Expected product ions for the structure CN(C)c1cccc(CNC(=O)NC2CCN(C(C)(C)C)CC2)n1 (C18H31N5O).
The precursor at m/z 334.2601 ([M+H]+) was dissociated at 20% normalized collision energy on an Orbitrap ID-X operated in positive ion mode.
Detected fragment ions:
183.1490 : 100% = C10H19N2O+; 152.1180 : 36% = C8H14N3+; 334.2599 : 12% = C18H32N5O+; 178.0975 : 11% = C9H12N3O+; 127.0864 : 7% = C6H11N2O+; 247.1441 : 3%
